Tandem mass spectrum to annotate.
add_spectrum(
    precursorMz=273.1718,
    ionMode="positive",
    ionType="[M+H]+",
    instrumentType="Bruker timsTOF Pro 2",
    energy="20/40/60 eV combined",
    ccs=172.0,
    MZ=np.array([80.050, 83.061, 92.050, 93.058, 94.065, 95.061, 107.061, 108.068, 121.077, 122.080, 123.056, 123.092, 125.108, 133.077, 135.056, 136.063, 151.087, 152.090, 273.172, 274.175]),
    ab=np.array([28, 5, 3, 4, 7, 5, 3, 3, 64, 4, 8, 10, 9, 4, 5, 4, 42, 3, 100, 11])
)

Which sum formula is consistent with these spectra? C15H20N4O. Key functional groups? amide; pyridine; pyrazole. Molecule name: N,3-dimethyl-5-(propan-2-yl)-N-[(pyridin-4-yl)methyl]-1H-pyrazole-4-carboxamide. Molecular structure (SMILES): c1cnccc1CN(C)C(=O)c1c(C)n[nH]c1C(C)C.
